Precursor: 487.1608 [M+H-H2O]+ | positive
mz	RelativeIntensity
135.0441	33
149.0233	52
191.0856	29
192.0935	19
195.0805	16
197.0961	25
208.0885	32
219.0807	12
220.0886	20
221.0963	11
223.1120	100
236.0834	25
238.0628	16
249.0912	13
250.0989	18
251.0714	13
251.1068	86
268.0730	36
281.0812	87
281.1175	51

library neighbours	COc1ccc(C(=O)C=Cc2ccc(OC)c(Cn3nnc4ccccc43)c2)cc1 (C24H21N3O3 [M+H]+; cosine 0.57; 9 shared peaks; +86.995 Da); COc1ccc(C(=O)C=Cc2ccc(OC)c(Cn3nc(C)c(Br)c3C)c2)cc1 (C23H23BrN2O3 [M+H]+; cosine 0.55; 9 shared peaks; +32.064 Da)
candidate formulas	C12H26F5N8O6P (+1.5 ppm), C25H28O11 (+1.8 ppm), C24H29ClF4N2OS (+3.1 ppm), C20H37ClO8S2 (+4.5 ppm); 217 CHNOPSFCl formulas within 5 ppm
formula	C25H28O11
smiles	OC(CCOC1OC(CO)C(O)C(O)C1O)c1cc(OC)c2oc(-c3ccc4c(c3)OCO4)cc2c1
instrument	Orbitrap ID-X
collision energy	NCE 60%
